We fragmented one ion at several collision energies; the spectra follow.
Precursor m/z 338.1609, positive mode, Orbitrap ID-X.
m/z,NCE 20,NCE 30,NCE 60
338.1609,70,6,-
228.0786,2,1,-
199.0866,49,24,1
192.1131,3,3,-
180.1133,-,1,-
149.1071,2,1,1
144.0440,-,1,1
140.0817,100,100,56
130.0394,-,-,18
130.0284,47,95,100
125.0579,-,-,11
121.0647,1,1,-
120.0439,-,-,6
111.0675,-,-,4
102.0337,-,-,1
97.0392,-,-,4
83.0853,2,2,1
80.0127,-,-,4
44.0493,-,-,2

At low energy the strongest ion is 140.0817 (C6H10N3O+), but at high energy 130.0284 (C8H4NO+) outgrows it.
Adduct: [M+H]+
Fragments: 199.0866 C12H11N2O+, 140.0817 C6H10N3O+, 130.0394 C7H4N3+, 130.0284 C8H4NO+, 125.0579 C5H7N3O+
Formula: C18H19N5O2
Smiles: CN(C)c1ccc(OC2CCN(C(=O)c3cccc(C#N)c3)C2)nn1
